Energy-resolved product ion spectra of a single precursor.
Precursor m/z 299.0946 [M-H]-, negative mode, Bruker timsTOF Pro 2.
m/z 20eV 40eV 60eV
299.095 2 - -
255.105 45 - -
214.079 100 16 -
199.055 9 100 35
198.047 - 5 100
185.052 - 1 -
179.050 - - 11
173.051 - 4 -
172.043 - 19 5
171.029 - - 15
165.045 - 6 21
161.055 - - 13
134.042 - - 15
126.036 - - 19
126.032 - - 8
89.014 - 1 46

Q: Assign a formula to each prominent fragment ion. 255.105 C14H12FN4-, 161.055 C9H6FN2-
Which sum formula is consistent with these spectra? C15H13FN4O2
Give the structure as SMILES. c1c(-c2nn(-c3ccc(F)cc3)cc2C(=O)O)c(C)nn1C
